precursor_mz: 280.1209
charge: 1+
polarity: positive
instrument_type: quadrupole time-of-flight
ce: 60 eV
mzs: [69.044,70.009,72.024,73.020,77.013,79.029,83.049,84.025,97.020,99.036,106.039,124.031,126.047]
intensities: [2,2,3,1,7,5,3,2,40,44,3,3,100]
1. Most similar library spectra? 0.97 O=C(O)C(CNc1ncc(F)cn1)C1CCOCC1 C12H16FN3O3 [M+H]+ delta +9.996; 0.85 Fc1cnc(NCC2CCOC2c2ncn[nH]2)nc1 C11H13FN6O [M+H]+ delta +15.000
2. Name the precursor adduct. [M+H]+
3. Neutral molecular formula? C12H14FN5O2
4. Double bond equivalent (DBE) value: 8
5. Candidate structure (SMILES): c1(F)cnc(NCC2CCOC2c2nc(C)no2)nc1
